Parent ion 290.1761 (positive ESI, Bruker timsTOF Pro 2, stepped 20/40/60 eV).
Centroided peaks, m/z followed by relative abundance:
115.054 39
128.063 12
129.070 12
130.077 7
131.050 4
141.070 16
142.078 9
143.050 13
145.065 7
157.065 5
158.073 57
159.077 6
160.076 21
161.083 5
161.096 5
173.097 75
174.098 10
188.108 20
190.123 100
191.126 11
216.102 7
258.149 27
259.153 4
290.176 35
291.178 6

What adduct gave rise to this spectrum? [M+H]+. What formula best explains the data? C17H23NO3. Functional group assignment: amide, methoxy, benzene ring. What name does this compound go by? 3-methoxy-1-{6'-methoxy-2',3'-dihydro-1'H-spiro[cyclopropane-1,4'-isoquinolin]-2'-yl}butan-1-one. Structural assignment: COc1ccc2c(c1)C1(CC1)CN(C(=O)CC(C)OC)C2.
